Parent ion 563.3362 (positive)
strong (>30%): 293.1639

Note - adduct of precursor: [2M+Na]+. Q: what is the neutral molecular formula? C17H22N2O. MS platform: Bruker timsTOF Pro 2. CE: 20/40/60 eV combined. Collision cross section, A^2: 225.4.
